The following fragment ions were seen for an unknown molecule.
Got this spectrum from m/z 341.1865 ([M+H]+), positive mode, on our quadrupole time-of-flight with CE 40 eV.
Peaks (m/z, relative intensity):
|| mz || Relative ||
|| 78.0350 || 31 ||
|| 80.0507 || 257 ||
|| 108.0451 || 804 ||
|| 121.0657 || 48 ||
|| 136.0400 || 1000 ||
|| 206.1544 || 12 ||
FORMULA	C20H24N2O3
SMILES	COc1ccc(C2CCCCCN2C(=O)Cn2ccccc2=O)cc1
NAME	1-{2-[2-(4-methoxyphenyl)azepan-1-yl]-2-oxoethyl}-1,2-dihydropyridin-2-one
